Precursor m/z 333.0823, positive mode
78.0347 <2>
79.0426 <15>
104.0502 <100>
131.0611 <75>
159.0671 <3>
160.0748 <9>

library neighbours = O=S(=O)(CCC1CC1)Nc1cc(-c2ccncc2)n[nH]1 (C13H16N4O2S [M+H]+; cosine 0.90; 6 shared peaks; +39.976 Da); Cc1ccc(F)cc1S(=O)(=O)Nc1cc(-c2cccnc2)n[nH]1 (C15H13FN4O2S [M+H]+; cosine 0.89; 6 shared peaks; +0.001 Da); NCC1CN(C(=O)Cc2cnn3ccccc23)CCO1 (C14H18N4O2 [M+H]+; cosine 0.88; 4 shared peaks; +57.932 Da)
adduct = [M+H]+
formula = C15H13FN4O2S
groups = sulfonamide, benzene ring, pyridine, pyrazole, aryl fluoride
name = 2-fluoro-6-methyl-N-[3-(pyridin-4-yl)-1H-pyrazol-5-yl]benzene-1-sulfonamide
smiles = Cc1cccc(F)c1S(=O)(=O)Nc1cc(-c2ccncc2)n[nH]1
instrument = Bruker timsTOF Pro 2
collision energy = 60 eV
ccs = 180.0
